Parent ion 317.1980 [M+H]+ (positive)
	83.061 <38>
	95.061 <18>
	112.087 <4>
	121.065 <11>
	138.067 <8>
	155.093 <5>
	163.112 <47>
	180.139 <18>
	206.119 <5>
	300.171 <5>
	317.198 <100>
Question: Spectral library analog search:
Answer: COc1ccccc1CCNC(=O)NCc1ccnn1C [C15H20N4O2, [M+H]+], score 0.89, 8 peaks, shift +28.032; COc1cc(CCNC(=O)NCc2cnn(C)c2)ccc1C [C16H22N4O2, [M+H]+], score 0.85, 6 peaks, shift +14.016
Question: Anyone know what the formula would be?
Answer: C17H24N4O2
Question: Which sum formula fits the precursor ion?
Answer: C17H25N4O2+
Question: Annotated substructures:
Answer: methoxy, urea, benzene ring, pyrazole
Question: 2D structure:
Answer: c1(CNC(=O)NCC(C)(C)c2cccc(OC)c2)ccnn1C
Question: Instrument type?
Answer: Bruker timsTOF Pro 2
Question: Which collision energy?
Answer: 20 eV
Question: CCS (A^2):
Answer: 170.3
